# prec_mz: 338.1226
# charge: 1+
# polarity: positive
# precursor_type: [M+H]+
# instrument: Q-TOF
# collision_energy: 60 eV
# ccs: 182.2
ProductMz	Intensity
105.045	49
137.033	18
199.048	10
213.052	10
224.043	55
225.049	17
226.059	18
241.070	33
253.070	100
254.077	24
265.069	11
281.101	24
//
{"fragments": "281.101 C13H12F3N4+; 265.069 C12H8F3N4+; 253.070 C11H8F3N4+; 241.070 C10H8F3N4+; 226.059 C10H7F3N3+; 224.043 C10H5F3N3+; 199.048 C9H6F3N2+", "formula": "C15H14F3N5O", "groups": "lactam; aniline nitrogen; pyridine; piperazine; pyrimidine; trifluoromethyl", "smiles": "CC1CN(c2cc(C(F)(F)F)nc(-c3cccnc3)n2)CC(=O)N1"}
